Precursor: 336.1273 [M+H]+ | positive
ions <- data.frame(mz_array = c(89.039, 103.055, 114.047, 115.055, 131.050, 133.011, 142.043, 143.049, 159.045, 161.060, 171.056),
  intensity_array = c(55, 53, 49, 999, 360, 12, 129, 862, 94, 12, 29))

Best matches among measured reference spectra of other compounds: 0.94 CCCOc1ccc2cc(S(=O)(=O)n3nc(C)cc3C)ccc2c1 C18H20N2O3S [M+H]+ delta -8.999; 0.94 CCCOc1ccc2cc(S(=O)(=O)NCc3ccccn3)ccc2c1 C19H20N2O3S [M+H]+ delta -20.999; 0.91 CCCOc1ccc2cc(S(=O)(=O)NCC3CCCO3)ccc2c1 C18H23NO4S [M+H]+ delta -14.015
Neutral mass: 335.1191
Which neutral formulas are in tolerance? C19H23Cl2N (-2.2 ppm), C17H21NO4S (+2.7 ppm), C9H17F4N5O4 (-4.9 ppm), C13H14F5N5 (+9.2 ppm); 60 CHNOPSFCl formulas within 10 ppm
Give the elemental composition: C17H21NO4S
Functional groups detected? sulfonamide; benzene ring; morpholine
Write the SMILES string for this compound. CCCOc1ccc2cc(S(=O)(=O)N3CCOCC3)ccc2c1
Substance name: 4-[(6-propoxynaphthalen-2-yl)sulfonyl]morpholine
MS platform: Bruker timsTOF Pro 2
Energy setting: 60 eV
Collision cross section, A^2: 172.6
